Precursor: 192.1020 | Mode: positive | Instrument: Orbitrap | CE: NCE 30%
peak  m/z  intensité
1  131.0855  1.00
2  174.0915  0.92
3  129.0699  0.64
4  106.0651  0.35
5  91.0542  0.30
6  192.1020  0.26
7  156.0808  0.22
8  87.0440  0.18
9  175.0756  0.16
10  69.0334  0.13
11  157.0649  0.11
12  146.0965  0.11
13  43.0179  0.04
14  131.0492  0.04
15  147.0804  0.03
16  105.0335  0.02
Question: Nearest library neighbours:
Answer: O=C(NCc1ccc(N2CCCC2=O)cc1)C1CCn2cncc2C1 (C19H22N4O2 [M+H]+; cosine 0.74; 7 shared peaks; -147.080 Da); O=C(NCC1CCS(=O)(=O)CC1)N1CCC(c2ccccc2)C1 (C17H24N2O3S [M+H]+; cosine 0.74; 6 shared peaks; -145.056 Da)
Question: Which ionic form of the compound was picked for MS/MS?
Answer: [M+H]+
Question: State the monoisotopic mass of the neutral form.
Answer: 191.0946
Question: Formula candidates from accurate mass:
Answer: C11H13NO2 (+0.5 ppm), C6H14ClN5 (+5.0 ppm)
Question: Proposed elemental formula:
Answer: C11H13NO2
Question: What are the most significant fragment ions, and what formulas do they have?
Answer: 174.0915 C11H12NO+, 131.0855 C10H11+, 129.0699 C10H9+, 106.0651 C7H8N+, 91.0542 C7H7+
Question: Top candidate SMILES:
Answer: O=C(O)C1CCNC1c1ccccc1
